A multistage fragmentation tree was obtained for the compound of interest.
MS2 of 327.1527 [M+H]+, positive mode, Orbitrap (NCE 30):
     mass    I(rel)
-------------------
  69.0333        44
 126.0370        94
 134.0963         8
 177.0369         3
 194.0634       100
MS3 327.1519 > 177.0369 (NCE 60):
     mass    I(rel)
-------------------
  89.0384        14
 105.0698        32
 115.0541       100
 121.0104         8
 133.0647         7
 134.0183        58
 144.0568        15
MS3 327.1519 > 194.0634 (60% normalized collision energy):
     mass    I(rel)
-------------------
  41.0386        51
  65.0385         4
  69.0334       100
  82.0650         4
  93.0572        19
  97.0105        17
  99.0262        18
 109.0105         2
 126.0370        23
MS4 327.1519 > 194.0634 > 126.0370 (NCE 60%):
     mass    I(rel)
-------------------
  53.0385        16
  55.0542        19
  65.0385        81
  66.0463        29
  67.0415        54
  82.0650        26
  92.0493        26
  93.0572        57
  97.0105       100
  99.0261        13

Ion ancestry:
C19H23N2OS+ -(C9H14N2)-> C10H9OS+
C19H23N2OS+ -(C9H11N)-> C10H12NOS+ -(C4H4O)-> C6H8NS+
1. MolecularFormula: C19H22N2OS
2. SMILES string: C(=O)(NCC(c1ccsc1)N1CCc2ccccc2C1)C1CC1
